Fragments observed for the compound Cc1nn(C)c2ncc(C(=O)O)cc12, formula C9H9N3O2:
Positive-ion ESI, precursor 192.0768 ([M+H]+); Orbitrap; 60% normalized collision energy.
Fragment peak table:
mz[51.023]=0.141
mz[65.038]=0.098
mz[78.034]=0.470
mz[80.049]=0.282
mz[96.044]=0.338
mz[105.044]=0.125
mz[146.071]=0.488 (C8H8N3+)
mz[164.082]=1.000 (C8H10N3O+)
